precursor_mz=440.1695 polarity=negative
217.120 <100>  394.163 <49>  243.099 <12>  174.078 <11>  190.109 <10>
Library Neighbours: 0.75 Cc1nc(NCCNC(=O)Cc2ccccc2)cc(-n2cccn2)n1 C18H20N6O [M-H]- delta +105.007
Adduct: [M+HCOO]-
Candidate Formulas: C14H24F3N7OS (-0.5 ppm), C19H21N7O3 (+1.8 ppm), C15H25F3N5O2P (+3.8 ppm); 45 CHNOPSFCl formulas within 5 ppm
Formula: C19H21N7O3
Fragments: 394.163 C19H20N7O3-
Name: N-(2,3-DIHYDRO-1,4-BENZODIOXIN-6-YL)-4-{3-METHYL-[1,2,4]TRIAZOLO[4,3-B]PYRIDAZIN-7-YL}PIPERAZINE-1-CARBOXAMIDE
Smiles: C1CN(C(=O)Nc2ccc3c(c2)OCCO3)CCN1c1cnn2c(C)nnc2c1
Instrument: Orbitrap ID-X
Collision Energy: NCE 20%
